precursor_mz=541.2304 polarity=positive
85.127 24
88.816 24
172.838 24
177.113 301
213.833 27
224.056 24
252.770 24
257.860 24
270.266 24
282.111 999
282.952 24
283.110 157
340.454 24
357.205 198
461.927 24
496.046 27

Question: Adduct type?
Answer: [2M+Na]+
Question: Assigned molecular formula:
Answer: C15H17NO3
Question: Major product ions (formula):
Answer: 282.111 C15H17NNaO3+
Question: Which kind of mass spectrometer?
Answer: Bruker timsTOF Pro 2
Question: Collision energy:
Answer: 20 eV
Question: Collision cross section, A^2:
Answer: 215.6
